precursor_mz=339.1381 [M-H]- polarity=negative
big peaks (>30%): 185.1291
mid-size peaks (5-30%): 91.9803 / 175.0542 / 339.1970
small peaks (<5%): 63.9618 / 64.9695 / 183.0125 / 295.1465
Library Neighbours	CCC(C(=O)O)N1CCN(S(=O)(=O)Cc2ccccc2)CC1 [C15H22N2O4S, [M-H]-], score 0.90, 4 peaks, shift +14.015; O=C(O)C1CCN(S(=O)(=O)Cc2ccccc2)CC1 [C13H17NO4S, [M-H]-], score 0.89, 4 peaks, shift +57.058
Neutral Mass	340.1457
Candidate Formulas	C16H24N2O4S (-0.9 ppm), C9H21FN8O3S (+3.6 ppm), C22H19F3 (+4.4 ppm), C21H21FO3 (-6.2 ppm); 59 CHNOPSFCl formulas within 10 ppm
Formula	C16H24N2O4S
Smiles	CCCC(C(=O)O)N1CCN(S(=O)(=O)Cc2ccccc2)CC1
Instrument	Bruker timsTOF Pro 2
Collision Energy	40 eV
Ccs	188.4
